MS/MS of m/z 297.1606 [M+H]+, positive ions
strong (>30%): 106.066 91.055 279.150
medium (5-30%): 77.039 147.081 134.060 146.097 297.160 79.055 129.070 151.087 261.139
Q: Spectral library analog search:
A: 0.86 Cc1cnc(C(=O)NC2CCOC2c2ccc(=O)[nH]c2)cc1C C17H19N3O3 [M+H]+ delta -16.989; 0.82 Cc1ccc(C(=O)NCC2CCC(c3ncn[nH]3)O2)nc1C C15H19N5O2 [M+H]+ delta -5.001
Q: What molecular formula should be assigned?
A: C18H20N2O2
Q: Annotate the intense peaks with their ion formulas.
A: 279.150 C18H19N2O+; 147.081 C10H11O+; 146.097 C10H12N+; 134.060 C8H8NO+; 106.066 C7H8N+; 91.055 C7H7+; 79.055 C6H7+; 77.039 C6H5+
Q: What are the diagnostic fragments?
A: 91.055 = benzyl/tropylium; 77.039 = phenyl
Q: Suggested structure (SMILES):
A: Cc1cnc(C(=O)NC2CCOC2c2ccccc2)cc1C
Q: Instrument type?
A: Bruker timsTOF Pro 2
Q: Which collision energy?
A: 20/40/60 eV combined
Q: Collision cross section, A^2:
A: 178.0
